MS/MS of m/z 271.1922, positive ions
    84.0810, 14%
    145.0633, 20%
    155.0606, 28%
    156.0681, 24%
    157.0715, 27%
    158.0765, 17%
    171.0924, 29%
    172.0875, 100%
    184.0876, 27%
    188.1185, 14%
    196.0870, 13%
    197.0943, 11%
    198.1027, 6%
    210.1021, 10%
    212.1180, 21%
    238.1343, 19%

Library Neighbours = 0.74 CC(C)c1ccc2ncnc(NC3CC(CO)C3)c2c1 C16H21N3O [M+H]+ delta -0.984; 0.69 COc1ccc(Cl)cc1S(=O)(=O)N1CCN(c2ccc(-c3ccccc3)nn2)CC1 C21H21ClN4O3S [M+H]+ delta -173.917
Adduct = [M+H]+
Neutral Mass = 270.1844
Candidate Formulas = C16H22N4 (+1.8 ppm), C13H23FN4O (-2.5 ppm), C15H27ClN2 (-5.0 ppm), C10H24F2N4O2 (-6.7 ppm), C15H26O4 (+6.7 ppm)
Formula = C16H22N4
Rdbe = 8
Smiles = n1cnc(N2CCCC(N)C2)c2cc(C(C)C)ccc12
Name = 1-[6-(propan-2-yl)quinazolin-4-yl]piperidin-3-amine
Instrument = Bruker timsTOF Pro 2
Collision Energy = 60 eV
Ccs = 166.0
